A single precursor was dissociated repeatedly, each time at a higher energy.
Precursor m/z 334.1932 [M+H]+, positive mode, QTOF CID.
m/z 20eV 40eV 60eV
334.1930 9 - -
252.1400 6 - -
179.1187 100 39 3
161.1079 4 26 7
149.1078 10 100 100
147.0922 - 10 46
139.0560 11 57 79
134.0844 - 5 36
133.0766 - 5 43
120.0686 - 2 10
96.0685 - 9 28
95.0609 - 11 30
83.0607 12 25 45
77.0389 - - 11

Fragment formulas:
161.1079 C10H13N2+; 149.1078 C9H13N2+; 147.0922 C9H11N2+; 139.0560 C8H8FO+; 134.0844 C8H10N2+; 133.0766 C8H9N2+; 120.0686 C7H8N2+; 96.0685 C5H8N2+
What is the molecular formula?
C18H24FN3O2
SMILES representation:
COc1ccc(CNC(c2nccn2C)C2CCOCC2)cc1F
State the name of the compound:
[(3-fluoro-4-methoxyphenyl)methyl][(1-methyl-1H-imidazol-2-yl)(oxan-4-yl)methyl]amine
